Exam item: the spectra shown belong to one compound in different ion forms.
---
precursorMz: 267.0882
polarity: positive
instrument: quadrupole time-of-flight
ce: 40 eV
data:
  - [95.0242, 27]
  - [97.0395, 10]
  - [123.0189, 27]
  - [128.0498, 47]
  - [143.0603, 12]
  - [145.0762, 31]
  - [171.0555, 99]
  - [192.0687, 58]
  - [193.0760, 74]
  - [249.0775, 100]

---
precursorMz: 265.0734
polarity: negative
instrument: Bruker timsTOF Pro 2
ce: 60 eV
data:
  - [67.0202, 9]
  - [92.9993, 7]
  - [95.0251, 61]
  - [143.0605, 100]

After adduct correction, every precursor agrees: 266.0809 from 267.0882 as [M+H]+, 266.0807 from 265.0734 as [M-H]-.
FORMULA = C14H10N4O2
FRAGMENTS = from the [M+H]+ precursor, 249.0775 C14H9N4O+; 171.0555 C10H7N2O+; 145.0762 C9H9N2+; 128.0498 C9H6N+; 95.0242 C4H3N2O+
SMILES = O=C(Nc1cccc2cccnc12)c1ccc(=O)[nH]n1
